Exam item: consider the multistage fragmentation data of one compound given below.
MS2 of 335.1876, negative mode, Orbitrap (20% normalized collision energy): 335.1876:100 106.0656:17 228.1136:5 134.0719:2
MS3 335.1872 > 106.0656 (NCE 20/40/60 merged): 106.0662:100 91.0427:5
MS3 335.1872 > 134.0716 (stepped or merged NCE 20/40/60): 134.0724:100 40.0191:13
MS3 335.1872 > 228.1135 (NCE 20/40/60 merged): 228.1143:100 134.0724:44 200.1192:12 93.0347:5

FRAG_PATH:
C20H23N4O- -(C13H15N3O)-> C7H8N-
C20H23N4O- -(C13H15NO)-> C7H8N3-
C20H23N4O- -(C7H9N)-> C13H14N3O-
- State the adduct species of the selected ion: [M-H]-
- Elemental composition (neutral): C20H24N4O
- Which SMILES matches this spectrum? Cc1cccc(NC(=O)C2CCN(c3ccc(C4CC4)nn3)CC2)c1
- Give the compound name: 1-(6-cyclopropylpyridazin-3-yl)-N-(3-methylphenyl)piperidine-4-carboxamide
